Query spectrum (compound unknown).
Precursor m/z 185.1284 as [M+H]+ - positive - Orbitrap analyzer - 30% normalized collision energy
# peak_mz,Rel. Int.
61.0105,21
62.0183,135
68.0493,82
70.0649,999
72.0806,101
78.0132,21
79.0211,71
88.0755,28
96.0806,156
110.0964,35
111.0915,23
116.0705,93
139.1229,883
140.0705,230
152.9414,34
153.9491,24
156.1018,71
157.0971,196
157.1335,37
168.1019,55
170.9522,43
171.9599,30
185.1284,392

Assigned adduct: [M+H]+. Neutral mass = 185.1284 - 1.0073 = 184.1211 Da.
No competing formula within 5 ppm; C9H16N2O2 fits at -0.3 ppm with RDBE 3.
Assign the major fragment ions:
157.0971 C7H13N2O2+, loss of ethylene (C2H4)
140.0705 C7H10NO2+, loss of C2H7N
139.1229 C8H15N2+, loss of formic acid (or H2O + CO) (CH2O2)
96.0806 C6H10N+, loss of C3H7NO2
70.0649 C4H8N+, loss of C5H9NO2; pyrrolinium (proline/pyrrolidine immonium)
Cleavage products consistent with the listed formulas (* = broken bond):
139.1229 *C1CCCN1C1CCNC1
70.0649 *C1CCNC1
What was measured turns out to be OC(=O)C1CCCN1C1CCNC1, i.e. C9H16N2O2.
